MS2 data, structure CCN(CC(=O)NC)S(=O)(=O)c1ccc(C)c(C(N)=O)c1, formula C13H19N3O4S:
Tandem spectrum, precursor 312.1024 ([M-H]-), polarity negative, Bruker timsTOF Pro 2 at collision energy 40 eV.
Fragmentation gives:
MAJOR (above 30% of base peak): 134.061. MODERATE (5-30%): 64.971; 116.049; 134.059; 198.023; 241.061; 241.068.
CCS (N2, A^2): 165.8
